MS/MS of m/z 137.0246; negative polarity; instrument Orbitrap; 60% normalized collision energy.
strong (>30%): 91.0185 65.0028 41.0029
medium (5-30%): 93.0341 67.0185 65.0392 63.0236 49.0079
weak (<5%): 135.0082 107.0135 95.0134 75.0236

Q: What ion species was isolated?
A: [M-H]-
Q: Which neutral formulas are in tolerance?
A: C7H6O3 (+1.3 ppm), C5H8F2S (+2.9 ppm)
Q: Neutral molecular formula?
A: C7H6O3
Q: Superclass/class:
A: Carbonyl compounds
Q: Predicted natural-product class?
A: Shikimates and Phenylpropanoids / Phenolic acids (C6-C1) / Simple phenolic acids
Q: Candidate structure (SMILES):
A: O=Cc1ccc(O)cc1O
Q: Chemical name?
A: 2,4-DIHYDROXYBENZALDEHYDE
Q: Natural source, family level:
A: Moraceae
